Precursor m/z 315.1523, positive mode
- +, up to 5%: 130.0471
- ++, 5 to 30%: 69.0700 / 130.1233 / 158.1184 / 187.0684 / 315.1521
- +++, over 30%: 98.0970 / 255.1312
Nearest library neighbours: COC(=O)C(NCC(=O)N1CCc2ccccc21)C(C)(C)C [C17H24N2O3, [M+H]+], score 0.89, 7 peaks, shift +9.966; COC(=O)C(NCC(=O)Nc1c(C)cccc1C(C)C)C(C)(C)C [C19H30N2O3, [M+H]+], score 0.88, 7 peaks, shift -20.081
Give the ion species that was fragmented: [M+H]+
Candidate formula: C15H20F2N2O3
Propose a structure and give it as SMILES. COC(=O)C(NCC(=O)Nc1ccc(F)cc1F)C(C)(C)C
Instrument: Bruker timsTOF Pro 2
CE: stepped 20/40/60 eV
Collision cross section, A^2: 173.6
